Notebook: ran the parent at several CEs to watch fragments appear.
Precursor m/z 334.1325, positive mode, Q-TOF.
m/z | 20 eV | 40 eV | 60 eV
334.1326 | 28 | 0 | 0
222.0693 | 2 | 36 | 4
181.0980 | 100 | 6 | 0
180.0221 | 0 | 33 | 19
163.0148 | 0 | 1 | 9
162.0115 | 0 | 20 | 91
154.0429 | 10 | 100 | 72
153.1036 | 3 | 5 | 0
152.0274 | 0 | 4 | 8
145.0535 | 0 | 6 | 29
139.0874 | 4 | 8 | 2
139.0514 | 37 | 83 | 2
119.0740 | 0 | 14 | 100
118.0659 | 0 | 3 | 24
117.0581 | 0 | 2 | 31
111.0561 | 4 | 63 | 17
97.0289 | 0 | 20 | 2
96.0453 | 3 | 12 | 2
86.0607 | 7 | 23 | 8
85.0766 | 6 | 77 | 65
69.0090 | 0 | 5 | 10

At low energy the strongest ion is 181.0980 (C9H13N2O2+), but at high energy 119.0740 (C8H9N+) outgrows it.
Which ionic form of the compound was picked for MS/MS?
[M+H]+
MS2 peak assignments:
222.0693 C12H13ClNO+, 181.0980 C9H13N2O2+, 180.0221 C9H7ClNO+, 162.0115 C9H5ClN+, 154.0429 C8H9ClN+, 119.0740 C8H9N+, 118.0659 C8H8N+, 117.0581 C8H7N+
Neutral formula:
C17H20ClN3O2
Q: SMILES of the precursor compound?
CCCc1noc(CCCC(=O)N2CCc3ccc(Cl)cc32)n1
